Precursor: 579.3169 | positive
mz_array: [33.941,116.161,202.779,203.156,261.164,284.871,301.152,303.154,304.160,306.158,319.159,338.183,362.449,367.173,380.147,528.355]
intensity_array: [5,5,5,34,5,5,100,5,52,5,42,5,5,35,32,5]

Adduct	[2M+Na]+
Formula	C15H22N2O3
Fragments	301.152 C15H22N2NaO3+, 203.156 C13H19N2+
Groups	amide, lactam, furan
Name	N-ethyl-N-[(furan-3-yl)methyl]-2-(2-oxopyrrolidin-1-yl)butanamide
Smiles	CCC(C(=O)N(CC)Cc1ccoc1)N1CCCC1=O
Instrument	Bruker timsTOF Pro 2
Collision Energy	40 eV
Ccs	226.7
